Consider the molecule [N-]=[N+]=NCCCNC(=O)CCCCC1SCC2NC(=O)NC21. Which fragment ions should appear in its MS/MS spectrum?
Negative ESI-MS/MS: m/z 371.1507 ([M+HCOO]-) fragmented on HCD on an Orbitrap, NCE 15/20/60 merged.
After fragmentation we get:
strong (>30%): 44.9977 325.1436 [C13H21N6O2S-]
medium (5-30%): 42.0093 [N3-] 279.1561 [C12H19N6O2-]
weak (<5%): 41.9981 [CNO-] 235.0194
